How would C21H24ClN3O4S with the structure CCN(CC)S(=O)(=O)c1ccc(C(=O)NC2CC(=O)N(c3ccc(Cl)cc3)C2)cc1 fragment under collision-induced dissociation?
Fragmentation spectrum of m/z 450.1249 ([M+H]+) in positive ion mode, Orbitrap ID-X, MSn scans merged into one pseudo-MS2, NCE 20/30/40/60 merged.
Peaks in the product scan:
high (over 30%) at m/z 130.0650 [C9H8N+] 194.0367 [C10H9ClNO+].
mid (5 to 30%) at m/z 75.0228 [C6H3+] 103.0541 117.0572 [C8H7N+] 129.0100 131.0729 [C9H9N+] 138.0104 [C7H5ClN+] 139.0056 166.0418 [C9H9ClN+] 450.1245 [C21H25ClN3O4S+].
low (up to 5%) at m/z 77.0384 [C6H5+] 95.0490 110.9995 [C6H4Cl+] 159.0678.
